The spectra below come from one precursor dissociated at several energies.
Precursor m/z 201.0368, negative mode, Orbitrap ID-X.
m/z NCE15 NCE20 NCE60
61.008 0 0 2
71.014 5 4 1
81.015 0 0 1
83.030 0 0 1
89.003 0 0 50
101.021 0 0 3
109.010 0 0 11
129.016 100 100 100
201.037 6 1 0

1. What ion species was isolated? [M-H]-
2. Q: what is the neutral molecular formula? C9H8F2O3
3. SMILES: CC(Oc1ccc(F)c(F)c1)C(=O)O
4. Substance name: 2-(3,4-difluorophenoxy)propanoic acid
